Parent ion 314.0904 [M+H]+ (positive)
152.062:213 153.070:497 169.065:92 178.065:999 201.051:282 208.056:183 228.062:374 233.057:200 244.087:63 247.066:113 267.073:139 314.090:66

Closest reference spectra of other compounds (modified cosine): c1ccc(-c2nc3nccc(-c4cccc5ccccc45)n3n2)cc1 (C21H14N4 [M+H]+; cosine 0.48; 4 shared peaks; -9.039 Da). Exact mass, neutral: 313.0827. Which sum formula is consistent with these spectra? C17H10F3N3. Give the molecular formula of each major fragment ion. 244.087 C16H10N3+. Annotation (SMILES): FC(F)(F)c1cc(-c2ccc3ccccc3c2)nc2ccnn12. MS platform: Orbitrap ID-X. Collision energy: NCE 60.
